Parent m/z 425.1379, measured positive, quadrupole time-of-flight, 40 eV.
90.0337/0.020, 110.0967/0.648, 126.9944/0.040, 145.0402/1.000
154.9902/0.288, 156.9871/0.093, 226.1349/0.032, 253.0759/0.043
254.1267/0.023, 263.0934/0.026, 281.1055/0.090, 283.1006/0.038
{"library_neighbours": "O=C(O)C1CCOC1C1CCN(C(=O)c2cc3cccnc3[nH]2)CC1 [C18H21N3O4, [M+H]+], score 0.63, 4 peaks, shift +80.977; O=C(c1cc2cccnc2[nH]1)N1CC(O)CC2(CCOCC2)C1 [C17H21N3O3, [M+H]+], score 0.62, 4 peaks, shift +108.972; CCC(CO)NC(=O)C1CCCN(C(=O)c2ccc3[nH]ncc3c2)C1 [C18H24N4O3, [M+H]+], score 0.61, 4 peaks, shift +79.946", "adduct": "[M+H]+", "neutral_mass": "424.1302", "formula": "C22H21ClN4O3", "precursor_ion": "C22H22ClN4O3+", "fragments": "154.9902 C7H4ClO2+; 145.0402 C8H5N2O+; 110.0967 C7H12N+", "smiles": "c1(O)cc(Cl)cc(C(=O)N2CCC3C2CCCN3C(=O)c2n[nH]c3ccccc23)c1"}
